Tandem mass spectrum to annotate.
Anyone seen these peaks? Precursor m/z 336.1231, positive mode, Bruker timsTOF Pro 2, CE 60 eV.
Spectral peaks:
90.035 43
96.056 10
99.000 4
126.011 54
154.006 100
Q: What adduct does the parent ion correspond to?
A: [M+H]+
Q: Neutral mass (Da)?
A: 335.1149
Q: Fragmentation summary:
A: 154.006 C7H5ClNO+, 126.011 C6H5ClN+, 90.035 C6H4N+
Q: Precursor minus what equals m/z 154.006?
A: C8H14N4O
Q: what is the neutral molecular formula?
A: C15H18ClN5O2
Q: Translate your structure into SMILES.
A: CCn1ncnc1C(C)NC(=O)c1ccc(NC(C)=O)c(Cl)c1
